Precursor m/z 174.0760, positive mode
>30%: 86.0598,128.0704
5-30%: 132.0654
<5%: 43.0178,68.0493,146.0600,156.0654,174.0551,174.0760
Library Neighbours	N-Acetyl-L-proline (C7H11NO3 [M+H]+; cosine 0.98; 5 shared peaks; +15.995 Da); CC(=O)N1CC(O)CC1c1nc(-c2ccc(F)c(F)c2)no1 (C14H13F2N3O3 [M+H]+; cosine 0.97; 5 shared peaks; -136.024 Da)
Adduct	[M+H]+
Candidate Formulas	C7H11NO4 (-0.5 ppm)
Formula	C7H11NO4
Fragments	132.0654 C5H10NO3+, 128.0704 C6H10NO2+, 86.0598 C4H8NO+
Smiles	CC(=O)N1CC(O)CC1C(=O)O
Instrument	Orbitrap ID-X
Collision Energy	NCE 20
